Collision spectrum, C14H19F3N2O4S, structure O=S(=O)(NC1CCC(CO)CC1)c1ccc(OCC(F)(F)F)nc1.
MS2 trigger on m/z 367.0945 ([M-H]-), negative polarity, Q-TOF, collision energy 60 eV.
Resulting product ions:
• 63.9622 | 9 <O2S->
• 93.0219 | 84 <C5H3NO->
• 94.0297 | 55 <C5H4NO->
• 99.0067 | 8 <C2H2F3O->
• 107.0378 | 50 <C6H5NO->
• 108.0330 | 14
• 109.0169 | 43
• 111.9867 | 18 <C4H2NOS->
• 119.0254 | 8
• 120.0456 | 100
• 139.9813 | 11 <C5H2NO2S->
• 145.0410 | 10
• 147.0564 | 45
• 156.9844 | 52
• 176.0343 | 13
• 267.0827 | 15
